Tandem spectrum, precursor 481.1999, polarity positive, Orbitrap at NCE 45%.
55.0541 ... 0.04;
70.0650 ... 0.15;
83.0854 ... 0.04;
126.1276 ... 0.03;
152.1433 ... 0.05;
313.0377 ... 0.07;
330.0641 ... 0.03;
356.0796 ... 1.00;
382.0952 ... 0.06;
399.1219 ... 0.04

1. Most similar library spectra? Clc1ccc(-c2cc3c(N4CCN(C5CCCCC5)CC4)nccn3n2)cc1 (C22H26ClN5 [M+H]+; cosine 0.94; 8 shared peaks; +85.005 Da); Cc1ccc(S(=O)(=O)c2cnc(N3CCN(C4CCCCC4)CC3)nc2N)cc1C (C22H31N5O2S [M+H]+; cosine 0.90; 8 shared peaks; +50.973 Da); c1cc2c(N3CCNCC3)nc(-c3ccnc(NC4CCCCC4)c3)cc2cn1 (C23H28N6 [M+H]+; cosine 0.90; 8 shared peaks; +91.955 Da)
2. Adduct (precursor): [M+H]+
3. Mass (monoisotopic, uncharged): 480.1928
4. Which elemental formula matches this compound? C26H29ClN4O3
5. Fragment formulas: 399.1219 C20H20ClN4O3+, 382.0952 C20H17ClN3O3+, 356.0796 C18H15ClN3O3+, 313.0377 C16H10ClN2O3+, 152.1433 C10H18N+, 83.0854 C6H11+, 70.0650 C4H8N+, 55.0541 C4H7+
6. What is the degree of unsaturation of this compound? 14
7. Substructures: ester; methoxy; tertiary amine; benzene ring; piperazine; pyrimidine; aryl chloride
8. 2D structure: COC(=O)c1ccc2c(=O)n(-c3ccc(Cl)cc3)c(N3CCN(C4CCCCC4)CC3)nc2c1
